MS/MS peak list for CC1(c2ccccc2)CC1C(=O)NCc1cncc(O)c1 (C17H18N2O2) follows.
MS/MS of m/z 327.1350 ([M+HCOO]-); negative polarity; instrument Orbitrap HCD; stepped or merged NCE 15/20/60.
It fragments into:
- 30-100%: 281.129
- 5-30%: 41.998 121.040 123.056 149.035
- 0-5%: 44.998 94.029 107.037 131.086
